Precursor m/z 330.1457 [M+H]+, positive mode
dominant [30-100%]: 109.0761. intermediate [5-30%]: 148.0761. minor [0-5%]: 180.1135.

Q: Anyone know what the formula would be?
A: C17H19N3O4
Q: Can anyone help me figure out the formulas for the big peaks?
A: 180.1135 C9H14N3O+; 148.0761 C9H10NO+; 109.0761 C6H9N2+
Q: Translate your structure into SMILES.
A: Cc1cc(C)n(CC(=O)N2CCOc3ccccc3C2C(=O)O)n1
Q: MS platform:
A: Bruker timsTOF Pro 2
Q: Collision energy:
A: 40 eV
